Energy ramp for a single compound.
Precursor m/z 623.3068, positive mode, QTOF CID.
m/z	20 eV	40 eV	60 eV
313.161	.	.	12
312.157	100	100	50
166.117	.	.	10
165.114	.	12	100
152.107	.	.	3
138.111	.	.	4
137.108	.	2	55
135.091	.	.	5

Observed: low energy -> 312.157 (C15H18N7O+) base peak; high energy -> 165.114 (C8H13N4+) base peak.
Adduct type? [2M+H]+. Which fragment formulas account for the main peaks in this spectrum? 312.157 C15H18N7O+, 165.114 C8H13N4+. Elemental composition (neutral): C15H17N7O. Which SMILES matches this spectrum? C(C)c1nnc2n1CCN(Cc1nc(-c3cccnc3)no1)C2.
